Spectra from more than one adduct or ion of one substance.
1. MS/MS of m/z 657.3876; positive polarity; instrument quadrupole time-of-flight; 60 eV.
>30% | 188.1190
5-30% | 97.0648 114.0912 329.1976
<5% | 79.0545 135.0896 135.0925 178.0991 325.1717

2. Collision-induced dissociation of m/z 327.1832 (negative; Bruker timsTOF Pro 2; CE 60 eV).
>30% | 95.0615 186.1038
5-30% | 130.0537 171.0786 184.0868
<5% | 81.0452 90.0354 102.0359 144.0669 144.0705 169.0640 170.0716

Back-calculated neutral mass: 328.1902 from 657.3876 as [2M+H]+, 328.1905 from 327.1832 as [M-H]-.
{"formula": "C18H24N4O2", "fragments": "from the [M-H]- precursor, 186.1038 C11H12N3-; 184.0868 C11H10N3-; 144.0705 C9H8N2-; 130.0537 C8H6N2-; 95.0615 C5H7N2-", "smiles": "Cc1cc(C)n(-c2cccc(NC(=O)C(N)C3CCOCC3)c2)n1"}
